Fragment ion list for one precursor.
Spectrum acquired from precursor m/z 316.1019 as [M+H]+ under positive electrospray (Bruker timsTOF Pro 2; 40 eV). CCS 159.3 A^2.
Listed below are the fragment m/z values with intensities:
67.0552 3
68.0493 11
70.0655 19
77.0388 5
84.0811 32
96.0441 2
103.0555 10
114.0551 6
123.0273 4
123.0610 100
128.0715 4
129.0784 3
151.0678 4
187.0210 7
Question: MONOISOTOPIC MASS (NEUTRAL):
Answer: 315.0941
Question: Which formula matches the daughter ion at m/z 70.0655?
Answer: C4H8N+
Question: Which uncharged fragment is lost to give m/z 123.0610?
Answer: C6H11NO4S
Question: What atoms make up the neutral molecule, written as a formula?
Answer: C14H18FNO4S
Question: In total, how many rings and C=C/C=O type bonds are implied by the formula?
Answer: 6
Question: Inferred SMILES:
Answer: OC(=O)CCN(C1CC1)S(=O)(=O)c1c(C)cc(F)cc1C
Question: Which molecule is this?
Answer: 3-(N-cyclopropyl-4-fluoro-2,6-dimethylbenzenesulfonamido)propanoic acid
